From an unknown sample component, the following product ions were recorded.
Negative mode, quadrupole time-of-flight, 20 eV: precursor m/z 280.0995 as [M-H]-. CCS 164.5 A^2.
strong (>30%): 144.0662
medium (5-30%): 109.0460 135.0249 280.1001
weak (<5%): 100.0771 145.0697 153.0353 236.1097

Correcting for [M-H]-, the parent compound comes out at 280.0995 + 1.0073 = 281.1068 Da.
Of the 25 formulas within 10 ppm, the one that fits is C14H16FNO4 (+1.6 ppm, RDBE 7).
Given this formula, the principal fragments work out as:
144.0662 C6H10NO3-, loss of C8H5FO
135.0249 C8H4FO-, loss of C6H11NO3
109.0460 C7H6F-, loss of C7H9NO4
Fragment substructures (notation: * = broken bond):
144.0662 *N1CCOC(CC(=O)O)C1
135.0249 *C(=O)Cc1cccc(F)c1
109.0460 *Cc1cccc(F)c1
We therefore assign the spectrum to O=C(O)CC1CN(C(=O)Cc2cccc(F)c2)CCO1, a compound of formula C14H16FNO4.
